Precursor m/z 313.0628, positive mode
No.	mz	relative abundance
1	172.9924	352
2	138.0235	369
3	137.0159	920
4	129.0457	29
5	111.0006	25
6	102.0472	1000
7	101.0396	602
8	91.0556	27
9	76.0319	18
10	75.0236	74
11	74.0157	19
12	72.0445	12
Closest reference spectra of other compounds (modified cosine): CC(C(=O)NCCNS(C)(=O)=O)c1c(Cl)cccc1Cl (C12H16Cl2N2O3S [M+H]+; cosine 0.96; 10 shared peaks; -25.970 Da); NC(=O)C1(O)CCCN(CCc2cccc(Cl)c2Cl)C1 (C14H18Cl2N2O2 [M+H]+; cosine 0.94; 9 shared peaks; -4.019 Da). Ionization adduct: [M+H]+. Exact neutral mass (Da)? 312.0545. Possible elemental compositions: C13H14Cl2N4O (+3.4 ppm), C13H22Cl2S2 (+4.9 ppm), C14H6F2N6O (-5.1 ppm), C9H17F4O3PS (-5.4 ppm), C10H14ClFN2O6 (+9.9 ppm); 79 CHNOPSFCl formulas within 10 ppm. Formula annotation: C13H14Cl2N4O. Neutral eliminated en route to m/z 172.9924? C5H8N4O. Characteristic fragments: 91.0556 = benzyl/tropylium. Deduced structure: CC(NC(=O)CCn1cncn1)c1ccc(Cl)c(Cl)c1. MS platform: Bruker timsTOF Pro 2. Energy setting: 60 eV. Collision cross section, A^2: 161.0.
